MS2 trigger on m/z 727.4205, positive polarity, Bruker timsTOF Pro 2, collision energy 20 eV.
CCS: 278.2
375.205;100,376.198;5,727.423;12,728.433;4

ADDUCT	[2M+Na]+
FORMULA	C22H28N2O2
FRAGMENTS	375.205 C22H28N2NaO2+
